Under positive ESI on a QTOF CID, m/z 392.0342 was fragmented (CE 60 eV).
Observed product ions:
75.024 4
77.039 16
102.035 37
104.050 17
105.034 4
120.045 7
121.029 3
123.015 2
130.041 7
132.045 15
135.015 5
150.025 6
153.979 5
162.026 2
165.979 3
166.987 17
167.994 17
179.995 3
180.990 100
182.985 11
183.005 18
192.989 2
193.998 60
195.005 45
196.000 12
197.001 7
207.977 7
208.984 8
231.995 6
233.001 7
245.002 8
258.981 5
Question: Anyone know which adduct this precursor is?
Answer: [M+H]+
Question: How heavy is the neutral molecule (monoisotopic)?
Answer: 391.0261
Question: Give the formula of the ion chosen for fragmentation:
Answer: C17H12F2N3O2S2+
Question: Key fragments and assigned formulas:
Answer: 245.002 C9H7F2N2S2+; 208.984 C8H5N2OS2+; 195.005 C8H7N2S2+; 183.005 C7H7N2S2+; 77.039 C6H5+
Question: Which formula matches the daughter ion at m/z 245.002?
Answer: C9H7F2N2S2+
Question: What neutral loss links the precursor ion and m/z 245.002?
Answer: C8H5NO2
Question: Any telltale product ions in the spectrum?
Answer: 77.039 = phenyl
Question: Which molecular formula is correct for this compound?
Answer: C17H11F2N3O2S2
Question: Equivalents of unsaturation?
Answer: 13
Question: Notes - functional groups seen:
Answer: amide, nitrile, thioether, benzene ring, thiazole
Question: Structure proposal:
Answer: N#Cc1ccccc1OCC(=O)Nc1nc2ccc(SC(F)F)cc2s1
